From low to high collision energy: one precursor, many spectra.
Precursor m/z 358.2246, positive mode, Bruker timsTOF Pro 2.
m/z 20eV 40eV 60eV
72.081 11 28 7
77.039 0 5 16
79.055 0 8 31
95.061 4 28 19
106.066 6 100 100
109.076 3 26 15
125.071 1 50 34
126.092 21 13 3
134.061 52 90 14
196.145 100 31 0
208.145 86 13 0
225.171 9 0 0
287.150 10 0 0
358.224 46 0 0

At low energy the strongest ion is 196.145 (C10H18N3O+), but at high energy 106.066 (C7H8N+) outgrows it.
{"adduct": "[M+H]+", "fragments": "208.145 C11H18N3O+; 196.145 C10H18N3O+; 134.061 C8H8NO+; 126.092 C7H12NO+; 125.071 C6H9N2O+; 109.076 C6H9N2+; 106.066 C7H8N+; 95.061 C5H7N2+", "formula": "C19H27N5O2", "smiles": "CCN1CCOC(CNC(=O)c2cc[nH]c2C2CC2)C1c1cnn(C)c1"}
